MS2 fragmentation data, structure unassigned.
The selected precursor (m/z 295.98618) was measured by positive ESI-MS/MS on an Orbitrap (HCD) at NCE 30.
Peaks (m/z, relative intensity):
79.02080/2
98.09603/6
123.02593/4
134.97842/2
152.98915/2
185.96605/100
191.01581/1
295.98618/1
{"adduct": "[M+H-H2O]+", "formula": "C11H12BrN3OS", "groups": "alcohol, thiophene, pyrimidine, aryl bromide", "smiles": "N(CCC(O)c1ccsc1)c1ncc(Br)cn1"}
